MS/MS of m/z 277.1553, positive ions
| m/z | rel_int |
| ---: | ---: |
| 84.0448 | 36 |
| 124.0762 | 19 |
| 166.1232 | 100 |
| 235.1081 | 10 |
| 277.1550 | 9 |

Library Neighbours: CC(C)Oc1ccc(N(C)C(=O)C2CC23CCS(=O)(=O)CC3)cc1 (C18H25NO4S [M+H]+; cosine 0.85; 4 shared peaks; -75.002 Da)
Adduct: [M+H]+
Formula: C15H20N2O3
Precursor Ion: C15H21N2O3+
Fragments: 235.1081 C12H15N2O3+, 166.1232 C10H16NO+, 124.0762 C7H10NO+, 84.0448 C4H6NO+
Smiles: C(C)(C)Oc1ccc(NC(=O)C2CCC(=O)N2)cc1C
Instrument: Bruker timsTOF Pro 2
Collision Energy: 20 eV
Ccs: 175.1
